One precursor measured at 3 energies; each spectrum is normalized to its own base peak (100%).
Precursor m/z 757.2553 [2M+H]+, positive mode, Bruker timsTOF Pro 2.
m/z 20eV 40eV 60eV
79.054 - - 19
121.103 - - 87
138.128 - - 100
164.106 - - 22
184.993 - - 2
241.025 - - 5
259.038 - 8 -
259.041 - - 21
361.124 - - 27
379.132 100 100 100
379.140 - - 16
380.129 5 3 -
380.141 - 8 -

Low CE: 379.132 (C18H23N2O5S+) most intense. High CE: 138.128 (C9H16N+) most intense.
Which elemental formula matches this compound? C18H22N2O5S. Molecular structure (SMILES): O=C(O)c1ccc(S(=O)(=O)NCC(=O)N2C3CCC2CC2(CC2)C3)cc1.
